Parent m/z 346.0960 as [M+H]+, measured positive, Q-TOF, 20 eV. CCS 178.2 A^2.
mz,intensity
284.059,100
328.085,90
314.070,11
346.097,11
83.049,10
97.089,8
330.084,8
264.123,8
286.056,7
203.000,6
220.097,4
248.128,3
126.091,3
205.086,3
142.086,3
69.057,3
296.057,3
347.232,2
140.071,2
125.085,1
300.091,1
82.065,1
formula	C14H19NO7S
smiles	COC(=O)c1cc(S(=O)(=O)N2CCC(CC(=O)O)CC2)oc1C
